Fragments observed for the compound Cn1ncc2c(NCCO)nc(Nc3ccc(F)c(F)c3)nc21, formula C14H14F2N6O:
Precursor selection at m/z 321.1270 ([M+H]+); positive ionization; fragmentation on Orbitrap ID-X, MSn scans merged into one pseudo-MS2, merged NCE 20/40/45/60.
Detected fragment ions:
MODERATE, 5-30%: [44.0495 [C2H6N+] 121.0509 123.0665 124.0505 167.0928 260.0740 [C12H8F2N5+] 303.1164 [C14H13F2N6+]]
MAJOR, 30-100%: [321.1270 [C14H15F2N6O+]]
